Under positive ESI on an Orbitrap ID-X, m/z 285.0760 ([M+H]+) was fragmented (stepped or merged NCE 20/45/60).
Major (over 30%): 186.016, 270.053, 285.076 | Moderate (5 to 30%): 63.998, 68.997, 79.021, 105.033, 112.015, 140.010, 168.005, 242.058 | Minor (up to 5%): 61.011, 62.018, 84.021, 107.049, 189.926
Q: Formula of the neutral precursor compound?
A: C16H12O5
Q: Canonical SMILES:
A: COc1c(O)cc2oc(-c3ccccc3)cc(=O)c2c1O
Q: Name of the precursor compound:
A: Oroxylin A
Q: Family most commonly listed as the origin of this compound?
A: Lamiaceae
